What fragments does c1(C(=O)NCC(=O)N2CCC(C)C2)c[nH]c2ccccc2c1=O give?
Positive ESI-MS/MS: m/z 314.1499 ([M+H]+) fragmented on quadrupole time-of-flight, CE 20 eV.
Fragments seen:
229.0615 999 C12H9N2O3+
201.0666 937 C11H9N2O2+
172.0400 192 C10H6NO2+
86.0973 73 C5H12N+
143.1187 65 C7H15N2O+
314.1506 64 C17H20N3O3+
Ion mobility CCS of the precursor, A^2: 176.1
